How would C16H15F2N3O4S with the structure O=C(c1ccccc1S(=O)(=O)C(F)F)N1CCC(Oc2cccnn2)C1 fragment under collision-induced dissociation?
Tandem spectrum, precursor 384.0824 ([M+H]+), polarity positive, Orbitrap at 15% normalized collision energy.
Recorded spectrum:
70.065[3%] (C4H8N+)
97.039[7%] (C4H5N2O+)
168.996[5%] (C7H5O3S+)
170.991[2%] (C7H4FO2S+)
218.992[70%] (C8H5F2O3S+)
288.051[100%] (C12H12F2NO3S+)
384.082[36%] (C16H16F2N3O4S+)
